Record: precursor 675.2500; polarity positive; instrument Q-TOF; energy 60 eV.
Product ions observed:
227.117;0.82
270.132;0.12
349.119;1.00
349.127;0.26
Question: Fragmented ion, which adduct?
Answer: [2M+Na]+
Question: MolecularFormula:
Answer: C15H22N2O4S
Question: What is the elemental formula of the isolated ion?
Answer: C30H44N4NaO8S2+
Question: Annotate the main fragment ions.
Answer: 349.119 C15H22N2NaO4S+
